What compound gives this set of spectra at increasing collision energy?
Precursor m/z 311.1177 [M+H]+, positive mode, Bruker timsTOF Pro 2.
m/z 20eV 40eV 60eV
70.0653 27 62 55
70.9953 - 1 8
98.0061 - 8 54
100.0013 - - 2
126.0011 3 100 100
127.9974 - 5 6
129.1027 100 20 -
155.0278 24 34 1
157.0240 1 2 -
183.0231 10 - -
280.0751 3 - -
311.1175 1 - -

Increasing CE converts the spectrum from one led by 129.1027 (C6H13N2O+) to one led by 126.0011 (C5H4NOS+).
{"formula": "C13H18N4O3S", "smiles": "s1nc(C(=O)NCC(=O)N2CCCC2C(=O)NC)cc1C"}
